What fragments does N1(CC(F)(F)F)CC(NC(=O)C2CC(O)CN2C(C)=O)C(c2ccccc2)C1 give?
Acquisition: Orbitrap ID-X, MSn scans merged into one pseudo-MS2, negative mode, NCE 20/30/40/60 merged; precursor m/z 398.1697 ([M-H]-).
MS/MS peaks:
	[41.998,0.42] CNO-
	[58.030,0.02] C2H4NO-
	[72.045,0.07] C3H6NO-
	[100.040,0.04] C4H6NO2-
	[107.025,0.03] C5H3N2O-
	[111.056,0.09] C5H7N2O-
	[129.067,1.00] C5H9N2O2-
	[153.067,0.07] C7H9N2O2-
	[154.051,0.03] C7H8NO3-
	[171.077,0.29] C7H11N2O3-
	[336.152,0.04] C17H20F2N3O2-
	[338.148,0.03] C17H19F3N3O-
	[356.159,0.28] C17H21F3N3O2-
	[398.169,0.39] C19H23F3N3O3-
